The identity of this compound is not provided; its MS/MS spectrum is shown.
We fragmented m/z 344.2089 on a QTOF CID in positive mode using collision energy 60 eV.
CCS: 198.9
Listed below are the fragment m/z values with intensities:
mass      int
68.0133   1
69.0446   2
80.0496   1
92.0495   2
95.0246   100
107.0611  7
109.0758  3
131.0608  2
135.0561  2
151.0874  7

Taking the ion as [M+H]+, the neutral mass is 344.2089 - 1.0073 = 343.2016 Da.
28 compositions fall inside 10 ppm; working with C18H25N5O2 (+2.3 ppm; RDBE 9).
Product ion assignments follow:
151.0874 C8H11N2O+, loss of C10H15N3O
109.0758 C6H9N2+, loss of C12H17N3O2
107.0611 C6H7N2+, loss of C12H19N3O2
95.0246 C4H3N2O+, loss of C14H23N3O
So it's c1cc(NC(=O)c2cnn(CC(C)C)c2)ccc1NC(=O)NC(C)C, which fits C18H25N5O2.
